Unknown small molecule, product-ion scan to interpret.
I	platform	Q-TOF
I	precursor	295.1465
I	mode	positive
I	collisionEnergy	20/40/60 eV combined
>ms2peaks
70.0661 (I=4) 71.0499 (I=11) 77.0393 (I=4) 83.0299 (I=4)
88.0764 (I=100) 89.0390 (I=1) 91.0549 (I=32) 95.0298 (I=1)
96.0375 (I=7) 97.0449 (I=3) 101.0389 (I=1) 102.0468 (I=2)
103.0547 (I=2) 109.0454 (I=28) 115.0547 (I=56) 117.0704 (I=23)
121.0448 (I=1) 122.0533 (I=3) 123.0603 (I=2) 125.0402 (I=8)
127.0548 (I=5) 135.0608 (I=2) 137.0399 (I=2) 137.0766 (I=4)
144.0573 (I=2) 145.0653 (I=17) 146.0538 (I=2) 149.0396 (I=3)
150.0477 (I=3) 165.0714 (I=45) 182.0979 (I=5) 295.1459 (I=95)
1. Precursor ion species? [M+H]+
2. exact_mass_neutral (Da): 294.1380
3. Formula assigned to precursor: C15H20FN2O3+
4. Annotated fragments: 165.0714 C10H10FO+; 145.0653 C10H9O+; 125.0402 C7H6FO+; 117.0704 C9H9+; 115.0547 C9H7+; 109.0454 C7H6F+; 88.0764 C4H10NO+; 71.0499 C4H7O+
5. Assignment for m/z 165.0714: C10H10FO+
6. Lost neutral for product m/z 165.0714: C5H10N2O2
7. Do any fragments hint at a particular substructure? 109.0454 = fluorobenzyl
8. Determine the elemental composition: C15H19FN2O3
9. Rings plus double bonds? 7
10. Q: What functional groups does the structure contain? urea; benzene ring; aryl fluoride
11. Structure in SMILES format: O=C(NCc1cccc(OC2CC2)c1F)NC1CCOC1
